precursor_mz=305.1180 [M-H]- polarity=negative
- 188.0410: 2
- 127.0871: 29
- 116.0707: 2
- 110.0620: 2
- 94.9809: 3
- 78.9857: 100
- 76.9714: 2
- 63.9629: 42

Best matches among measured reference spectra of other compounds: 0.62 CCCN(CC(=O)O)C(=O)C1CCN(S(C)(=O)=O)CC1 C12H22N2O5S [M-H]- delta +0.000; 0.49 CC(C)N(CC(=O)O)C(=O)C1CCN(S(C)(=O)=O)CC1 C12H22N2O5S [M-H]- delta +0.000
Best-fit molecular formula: C12H22N2O5S
Precursor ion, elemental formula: C12H21N2O5S-
Key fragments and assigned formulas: 127.0871 C6H11N2O-; 78.9857 CH3O2S-; 63.9629 O2S-
Which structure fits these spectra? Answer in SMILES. CC(C)(CNC(=O)C1CCCCN1S(C)(=O)=O)C(=O)O
MS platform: Bruker timsTOF Pro 2
CE: 60 eV
Collision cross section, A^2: 168.2
